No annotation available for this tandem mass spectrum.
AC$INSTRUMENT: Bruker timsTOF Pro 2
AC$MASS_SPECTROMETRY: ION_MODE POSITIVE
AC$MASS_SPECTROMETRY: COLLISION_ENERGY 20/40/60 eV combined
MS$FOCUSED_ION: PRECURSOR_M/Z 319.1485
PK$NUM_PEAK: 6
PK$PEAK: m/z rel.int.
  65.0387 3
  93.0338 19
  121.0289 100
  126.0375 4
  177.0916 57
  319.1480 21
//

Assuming [M+H]+, what neutral mass results? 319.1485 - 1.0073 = 318.1412 Da.
47 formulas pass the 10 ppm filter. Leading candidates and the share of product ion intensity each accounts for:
C10H22N8S2 +1.1 ppm, 100%
C17H22N2O2S +3.2 ppm, 100%
C12H23ClN6S +5.9 ppm, 100%
Fragment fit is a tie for C17H22N2O2S and C10H22N8S2. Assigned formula C17H22N2O2S (+3.2 ppm, RDBE 8).
Fragment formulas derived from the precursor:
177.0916 C11H13O2+, loss of C6H10N2S
126.0375 C6H8NS+, loss of C11H15NO2
121.0289 C7H5O2+, loss of C10H18N2S
93.0338 C6H5O+, loss of C11H18N2OS
65.0387 C5H5+, loss of C12H18N2O2S
Spectrum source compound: Cc1nc(CCNC(=O)c2ccc(OCC(C)C)cc2)cs1, C17H22N2O2S.
